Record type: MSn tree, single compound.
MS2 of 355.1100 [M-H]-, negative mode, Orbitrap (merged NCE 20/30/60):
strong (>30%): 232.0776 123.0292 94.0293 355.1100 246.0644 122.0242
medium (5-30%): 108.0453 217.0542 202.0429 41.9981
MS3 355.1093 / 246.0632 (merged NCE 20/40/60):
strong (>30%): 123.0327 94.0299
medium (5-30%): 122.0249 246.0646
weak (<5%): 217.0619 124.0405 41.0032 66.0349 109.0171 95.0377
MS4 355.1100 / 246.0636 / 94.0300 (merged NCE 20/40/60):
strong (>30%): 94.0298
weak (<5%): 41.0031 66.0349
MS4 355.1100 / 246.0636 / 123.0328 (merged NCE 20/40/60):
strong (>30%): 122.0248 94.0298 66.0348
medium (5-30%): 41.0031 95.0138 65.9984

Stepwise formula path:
C19H16FN2O4-, minus C7H6F gives C12H10N2O4-, minus C7H6NO3 gives C5H4NO-
C19H16FN2O4-, minus C7H6F gives C12H10N2O4-, minus C6H5NO2 gives C6H5NO2-
1. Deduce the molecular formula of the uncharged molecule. C19H17FN2O4
2. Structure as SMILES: Cn1cc(OCc2ccc(F)cc2)c(=O)cc1C(=O)NCc1ccco1
